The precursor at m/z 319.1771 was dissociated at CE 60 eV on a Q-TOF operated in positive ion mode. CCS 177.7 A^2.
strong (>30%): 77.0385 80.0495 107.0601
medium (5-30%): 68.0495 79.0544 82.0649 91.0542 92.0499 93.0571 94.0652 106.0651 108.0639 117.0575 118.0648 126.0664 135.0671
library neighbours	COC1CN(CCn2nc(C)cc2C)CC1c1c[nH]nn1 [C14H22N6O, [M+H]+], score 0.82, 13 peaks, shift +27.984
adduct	[M+H]+
candidate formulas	C8H24ClFN8O2 (+1.1 ppm), C16H22N4O3 (+2.0 ppm), C15H27ClN2O3 (-3.8 ppm), C10H24F2N4O5 (-5.2 ppm), C16H22F4N2 (-6.6 ppm); 23 CHNOPSFCl formulas within 10 ppm
formula	C16H22N4O3
diagnostic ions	77.0385 = phenyl
smiles	C1C(OC)C(c2c[nH]nn2)CN1CCOc1cccc(OC)c1
